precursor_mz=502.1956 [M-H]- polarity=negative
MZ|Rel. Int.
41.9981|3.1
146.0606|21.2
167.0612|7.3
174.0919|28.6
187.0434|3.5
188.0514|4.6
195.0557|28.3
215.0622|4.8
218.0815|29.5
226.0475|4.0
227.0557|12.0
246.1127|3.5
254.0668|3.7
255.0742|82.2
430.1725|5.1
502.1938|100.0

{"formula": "C26H28F3N3O4", "rdbe": "13", "name": "glucagon receptor antagonists-4", "smiles": "CCCC(Oc1cc(C)c(-n2cc(C(F)(F)F)cn2)c(C)c1)c1ccc(C(=O)NCCC(=O)O)cc1", "instrument": "Orbitrap ID-X", "collision_energy": "merged NCE 20/45/60"}
